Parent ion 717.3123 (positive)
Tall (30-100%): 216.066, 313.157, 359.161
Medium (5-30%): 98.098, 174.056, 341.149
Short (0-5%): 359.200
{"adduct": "[2M+H]+", "formula": "C19H22N2O5", "precursor_ion": "C38H45N4O10+", "fragments": "359.161 C19H23N2O5+; 341.149 C19H21N2O4+; 216.066 C12H10NO3+", "smiles": "C1CCCCC1(NC(=O)CCN1C(=O)c2ccc(C)cc2C1=O)C(=O)O", "instrument": "Bruker timsTOF Pro 2", "collision_energy": "20/40/60 eV combined", "ccs": "262.3"}
